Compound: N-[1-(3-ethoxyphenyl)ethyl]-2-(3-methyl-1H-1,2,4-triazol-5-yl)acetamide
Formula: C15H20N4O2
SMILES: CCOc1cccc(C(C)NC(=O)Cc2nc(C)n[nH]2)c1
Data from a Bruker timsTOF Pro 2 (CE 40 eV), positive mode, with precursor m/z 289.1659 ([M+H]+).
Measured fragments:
LARGE (> 30 %): 121.065; 124.051. MEDIUM (5–30 %): 77.039; 91.055; 93.071; 96.056; 103.055; 149.097. SMALL (≤ 5 %): 105.070; 120.057; 141.078.
